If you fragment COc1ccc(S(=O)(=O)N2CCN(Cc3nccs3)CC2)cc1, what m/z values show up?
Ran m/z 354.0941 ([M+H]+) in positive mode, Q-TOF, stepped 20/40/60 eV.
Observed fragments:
strong (>30%): 354.0949 [C15H20N3O3S2+] 269.0961 [C12H17N2O3S+]
medium (5-30%): 171.0114 [C7H7O3S+] 123.0444 121.0652 107.0497 [C7H7O+] 97.0764 [C5H9N2+] 77.0391 [C6H5+]
weak (<5%): 135.0555 98.0061 [C4H4NS+] 92.0261 83.0608 [C4H7N2+]
CCS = 181.7
